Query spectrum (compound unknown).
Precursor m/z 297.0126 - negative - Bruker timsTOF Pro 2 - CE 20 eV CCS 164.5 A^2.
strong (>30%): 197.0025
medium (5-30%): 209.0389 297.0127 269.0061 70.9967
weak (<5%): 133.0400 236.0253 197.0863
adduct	[M-H]-
neutral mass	298.0194
precursor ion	C10H9N4O3S2-
fragments	197.0025 C7H5N2O3S-
formula	C10H10N4O3S2
rdbe	8
groups	amide; sulfonamide; benzene ring
smiles	Cc1nnsc1C(=O)Nc1ccc(S(N)(=O)=O)cc1
